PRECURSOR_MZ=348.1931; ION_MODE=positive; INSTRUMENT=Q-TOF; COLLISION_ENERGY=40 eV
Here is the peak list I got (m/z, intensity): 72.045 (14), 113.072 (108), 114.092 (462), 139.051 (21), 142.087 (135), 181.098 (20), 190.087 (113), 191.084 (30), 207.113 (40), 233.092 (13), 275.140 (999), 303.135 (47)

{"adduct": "[M+H]+", "formula": "C18H25N3O4", "fragments": "275.140 C15H19N2O3+; 142.087 C7H12NO2+; 114.092 C6H12NO+", "smiles": "CCNC(=O)CCCC(=O)N1CCN(C(=O)Oc2ccccc2)CC1"}
